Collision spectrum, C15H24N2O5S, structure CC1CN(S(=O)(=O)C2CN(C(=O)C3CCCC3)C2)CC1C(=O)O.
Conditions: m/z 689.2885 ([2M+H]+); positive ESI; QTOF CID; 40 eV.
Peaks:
	142.0862;3%
	168.1007;4%
	168.1058;2%
	249.0895;24% (C9H17N2O4S+)
	345.1481;100% (C15H25N2O5S+)
CCS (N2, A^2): 258.2
